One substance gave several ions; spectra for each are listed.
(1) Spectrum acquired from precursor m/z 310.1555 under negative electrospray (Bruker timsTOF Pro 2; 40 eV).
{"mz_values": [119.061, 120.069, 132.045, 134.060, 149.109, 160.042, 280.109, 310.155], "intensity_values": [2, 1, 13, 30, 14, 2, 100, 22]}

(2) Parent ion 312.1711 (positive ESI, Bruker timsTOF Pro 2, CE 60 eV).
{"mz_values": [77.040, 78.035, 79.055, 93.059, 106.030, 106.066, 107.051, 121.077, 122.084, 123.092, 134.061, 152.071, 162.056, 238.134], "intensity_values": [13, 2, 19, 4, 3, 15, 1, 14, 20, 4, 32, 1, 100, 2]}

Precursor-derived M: 311.1628 from 310.1555 as [M-H]-, 311.1638 from 312.1711 as [M+H]+.
FORMULA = C18H21N3O2
FRAGMENTS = from the [M+H]+ precursor, 162.056 C9H8NO2+; 134.061 C8H8NO+; 122.084 C7H10N2+; 106.066 C7H8N+; 79.055 C6H7+
SMILES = CCN(C)c1cccc(NC(=O)c2cc3c([nH]c2=O)CCC3)c1
